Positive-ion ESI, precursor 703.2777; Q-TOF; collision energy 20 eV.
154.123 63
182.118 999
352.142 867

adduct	[2M+H]+
formula	C17H22ClN3O3
precursor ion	C34H45Cl2N6O6+
rdbe	8
smiles	CC(C)(C)C(=O)N1CCCC1C(=O)Nc1ccc(C(N)=O)c(Cl)c1
